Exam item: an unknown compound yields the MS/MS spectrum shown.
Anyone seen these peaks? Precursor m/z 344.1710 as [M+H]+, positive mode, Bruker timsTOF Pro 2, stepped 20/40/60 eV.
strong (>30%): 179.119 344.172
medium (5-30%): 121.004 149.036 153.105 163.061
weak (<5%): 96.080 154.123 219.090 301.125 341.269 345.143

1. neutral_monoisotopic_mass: 343.1644
2. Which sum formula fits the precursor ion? C17H22N5O3+
3. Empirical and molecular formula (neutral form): C17H21N5O3
4. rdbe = 10
5. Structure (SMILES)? COCCN1C(=O)NC2CN(c3cc(=O)n4ccccc4n3)CCC21
